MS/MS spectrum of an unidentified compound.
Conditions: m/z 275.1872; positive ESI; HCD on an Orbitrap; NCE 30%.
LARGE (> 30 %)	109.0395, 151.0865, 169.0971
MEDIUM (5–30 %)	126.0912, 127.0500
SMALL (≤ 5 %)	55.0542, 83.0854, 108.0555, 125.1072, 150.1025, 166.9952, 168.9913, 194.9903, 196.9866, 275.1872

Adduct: [M+H]+
Formula: C15H22N4O
Smiles: Cc1cc(-c2nc(C3CCCCC3)no2)nn1C(C)C
